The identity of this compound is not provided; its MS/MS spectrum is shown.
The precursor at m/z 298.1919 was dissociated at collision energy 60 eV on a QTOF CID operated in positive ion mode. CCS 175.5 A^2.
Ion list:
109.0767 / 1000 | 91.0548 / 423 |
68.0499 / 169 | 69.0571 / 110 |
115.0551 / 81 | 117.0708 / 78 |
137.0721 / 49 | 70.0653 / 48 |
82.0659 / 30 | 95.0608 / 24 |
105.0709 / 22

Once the [M+H]+ adduct is accounted for, M = 298.1919 - 1.0073 = 297.1846 Da.
Got 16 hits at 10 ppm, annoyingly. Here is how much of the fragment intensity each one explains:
C18H23N3O +1.7 ppm, 95%
C15H24FN3O2 -2.1 ppm, 91%
C11H20FN9 +6.9 ppm, 92%
C15H27N3OS -9.6 ppm, 91%
C11H20FN9 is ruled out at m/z 137.0721, a fragment that C18H23N3O explains as C7H9N2O+.
Selected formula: C18H23N3O (error +1.7 ppm, RDBE 9).
Key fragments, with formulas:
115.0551 C9H7+, loss of C9H17N3O
109.0767 C6H9N2+, loss of C12H15NO
91.0548 C7H7+, loss of C11H17N3O; benzyl/tropylium
69.0571 C4H7N+, loss of C14H17N2O
68.0499 C4H6N+, loss of C14H18N2O
Parts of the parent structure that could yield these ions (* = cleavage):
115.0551 *CC(*)Cc1ccccc1
109.0767 *Cc1c(C)n[nH]c1C
91.0548 *Cc1ccccc1
69.0571 *C1CCCN1*
Assigned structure Cc1n[nH]c(C)c1CC(=O)N1CCCC1Cc1ccccc1; molecular formula C18H23N3O.
